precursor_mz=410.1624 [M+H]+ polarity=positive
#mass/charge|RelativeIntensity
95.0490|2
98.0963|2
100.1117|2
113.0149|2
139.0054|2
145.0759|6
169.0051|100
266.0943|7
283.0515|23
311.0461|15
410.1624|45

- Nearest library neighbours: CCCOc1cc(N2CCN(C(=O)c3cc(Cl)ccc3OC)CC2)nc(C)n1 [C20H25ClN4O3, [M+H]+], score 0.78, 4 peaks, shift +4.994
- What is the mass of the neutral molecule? 409.1557
- Best-fit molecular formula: C23H24ClN3O2
- Structure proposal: COc1ccc(Cl)cc1C(=O)N1CCC(Cn2ccnc2-c2ccccc2)CC1
- Instrument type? Orbitrap ID-X
- Energy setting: merged NCE 20/45/60
